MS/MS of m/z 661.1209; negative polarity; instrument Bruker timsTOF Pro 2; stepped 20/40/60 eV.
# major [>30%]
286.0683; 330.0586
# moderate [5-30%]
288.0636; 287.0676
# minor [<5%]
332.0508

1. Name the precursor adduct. [2M-H]-
2. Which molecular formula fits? C14H18ClNO4S
3. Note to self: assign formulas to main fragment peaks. 286.0683 C13H17ClNO2S-
4. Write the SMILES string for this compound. Cc1ccc(Cl)c(S(=O)(=O)N2CCCCC2CC(=O)O)c1
5. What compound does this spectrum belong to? 2-[1-(2-chloro-5-methylbenzenesulfonyl)piperidin-2-yl]acetic acid
